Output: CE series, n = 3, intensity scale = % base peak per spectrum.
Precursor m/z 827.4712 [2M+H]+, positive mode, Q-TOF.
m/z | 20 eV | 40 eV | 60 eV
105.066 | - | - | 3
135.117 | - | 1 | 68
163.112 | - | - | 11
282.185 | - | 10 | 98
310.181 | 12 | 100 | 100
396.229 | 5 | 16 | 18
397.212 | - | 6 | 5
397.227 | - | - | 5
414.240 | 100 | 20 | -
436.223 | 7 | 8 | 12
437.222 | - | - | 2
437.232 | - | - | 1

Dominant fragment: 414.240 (C23H32N3O4+) at low energy, 310.181 (C20H24NO2+) at high energy.
FRAGMENTS: 414.240 C23H32N3O4+; 396.229 C23H30N3O3+; 310.181 C20H24NO2+; 282.185 C19H24NO+; 163.112 C11H15O+; 135.117 C10H15+
FORMULA: C23H31N3O4
SMILES: NC(=O)C(CO)NC(=O)C(Cc1ccccc1)NC(=O)C12CC3CC(CC(C3)C1)C2
